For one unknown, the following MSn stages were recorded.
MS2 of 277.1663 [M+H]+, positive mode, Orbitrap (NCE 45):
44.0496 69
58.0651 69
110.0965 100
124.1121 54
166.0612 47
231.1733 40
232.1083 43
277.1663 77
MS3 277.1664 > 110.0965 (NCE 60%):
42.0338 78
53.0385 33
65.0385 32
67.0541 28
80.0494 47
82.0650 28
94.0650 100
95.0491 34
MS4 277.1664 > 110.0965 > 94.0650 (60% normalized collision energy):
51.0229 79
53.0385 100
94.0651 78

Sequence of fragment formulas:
C14H21N4O2+ -(C7H9N3O2)-> C7H12N+ -(CH4)-> C6H8N+
Formula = C14H20N4O2
Smiles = c1([N+](=O)[O-])ccc(N2CC3CCN(C)CC3C2)nc1C
